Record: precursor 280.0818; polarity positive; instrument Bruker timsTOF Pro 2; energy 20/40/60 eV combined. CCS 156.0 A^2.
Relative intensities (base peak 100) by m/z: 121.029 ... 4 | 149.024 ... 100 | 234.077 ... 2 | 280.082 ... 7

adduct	[M+H]+
formula	C13H13NO6
name	4-(1,3-dioxaindane-4-carbonyl)morpholine-2-carboxylic acid
smiles	O=C(O)C1CN(C(=O)c2cccc3c2OCO3)CCO1
